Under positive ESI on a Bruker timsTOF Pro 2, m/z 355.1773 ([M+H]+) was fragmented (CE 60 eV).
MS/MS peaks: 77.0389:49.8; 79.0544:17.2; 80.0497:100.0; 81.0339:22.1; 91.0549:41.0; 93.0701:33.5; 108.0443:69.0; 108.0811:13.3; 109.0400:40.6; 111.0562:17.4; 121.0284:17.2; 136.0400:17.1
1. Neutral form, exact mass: 354.1692
2. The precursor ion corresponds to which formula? C19H23N4O3+
3. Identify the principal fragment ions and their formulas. 109.0400 C5H5N2O+; 108.0443 C6H6NO+; 93.0701 C7H9+; 91.0549 C7H7+; 80.0497 C5H6N+
4. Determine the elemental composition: C19H22N4O3
5. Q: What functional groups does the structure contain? amide; pyrrolidine
6. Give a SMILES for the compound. c1(C23CCCC2CN(C(=O)c2ocnc2C2CC2)C3)nnc(C2CC2)o1
